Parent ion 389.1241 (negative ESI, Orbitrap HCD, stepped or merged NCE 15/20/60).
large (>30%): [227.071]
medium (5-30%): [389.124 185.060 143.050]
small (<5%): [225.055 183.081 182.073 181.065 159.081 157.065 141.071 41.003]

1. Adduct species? [M-H]-
2. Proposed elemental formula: C20H22O8
3. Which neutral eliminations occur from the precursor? C6H10O5 (an anhydrohexose) to 227.071
4. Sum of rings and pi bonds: 10
5. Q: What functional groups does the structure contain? phenol, alcohol, glycoside, benzene ring
6. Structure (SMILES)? c1cc(O)ccc1C=Cc1cc(O)cc(OC2OC(CO)C(O)C(O)C2O)c1
7. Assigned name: Resveratrol 3-Glucoside
